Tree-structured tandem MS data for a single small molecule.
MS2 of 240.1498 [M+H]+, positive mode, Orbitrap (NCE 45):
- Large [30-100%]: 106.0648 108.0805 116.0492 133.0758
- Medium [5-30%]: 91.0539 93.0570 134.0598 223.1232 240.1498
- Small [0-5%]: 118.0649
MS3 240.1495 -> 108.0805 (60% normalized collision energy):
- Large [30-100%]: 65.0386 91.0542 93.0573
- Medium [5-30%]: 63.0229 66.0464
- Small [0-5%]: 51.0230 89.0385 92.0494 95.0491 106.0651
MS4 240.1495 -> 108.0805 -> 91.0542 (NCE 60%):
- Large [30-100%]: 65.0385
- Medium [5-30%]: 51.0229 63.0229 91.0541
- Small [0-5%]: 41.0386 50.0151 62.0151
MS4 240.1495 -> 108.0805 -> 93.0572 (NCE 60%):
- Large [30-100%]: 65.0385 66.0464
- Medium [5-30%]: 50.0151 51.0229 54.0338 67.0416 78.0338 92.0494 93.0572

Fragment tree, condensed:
C15H18N3+ -(C8H8N2)-> C7H10N+ -(H3N)-> C7H7+
C15H18N3+ -(C8H8N2)-> C7H10N+ -(CH3)-> C6H7N+
1. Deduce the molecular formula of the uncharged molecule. C15H17N3
2. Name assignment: 1,3-Di-o-tolylguanidine
3. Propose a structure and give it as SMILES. NC(=Nc1ccccc1C)Nc1ccccc1C
